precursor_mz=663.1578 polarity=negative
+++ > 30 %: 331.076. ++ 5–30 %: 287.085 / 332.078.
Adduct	[2M-H]-
Formula	C16H16N2O4S
Instrument	Bruker timsTOF Pro 2
Collision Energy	20 eV
Ccs	243.3
